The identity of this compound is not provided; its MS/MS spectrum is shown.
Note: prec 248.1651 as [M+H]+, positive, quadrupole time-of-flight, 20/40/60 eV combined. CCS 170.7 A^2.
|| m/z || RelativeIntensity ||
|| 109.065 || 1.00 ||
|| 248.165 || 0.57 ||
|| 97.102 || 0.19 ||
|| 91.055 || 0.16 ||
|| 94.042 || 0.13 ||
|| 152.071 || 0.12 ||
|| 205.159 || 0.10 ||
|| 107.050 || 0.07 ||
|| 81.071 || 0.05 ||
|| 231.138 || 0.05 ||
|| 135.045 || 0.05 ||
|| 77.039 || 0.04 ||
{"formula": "C15H21NO2", "smiles": "Cc1ccc(C(N)=O)cc1OCCC1CCCC1"}
